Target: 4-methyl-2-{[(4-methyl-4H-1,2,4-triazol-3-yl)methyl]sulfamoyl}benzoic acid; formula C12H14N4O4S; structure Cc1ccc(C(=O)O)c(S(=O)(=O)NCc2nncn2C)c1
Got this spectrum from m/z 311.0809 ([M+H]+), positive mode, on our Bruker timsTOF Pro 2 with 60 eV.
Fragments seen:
77.0395 100 | 84.0566 72 | 91.0548 48 | 107.0497 40 | 118.0420 38 | 96.0562 35 | 135.0446 35 | 79.0551 24 | 90.0469 24 | 89.0392 21 | 166.0090 14 | 69.0456 12
Collision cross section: 167.8
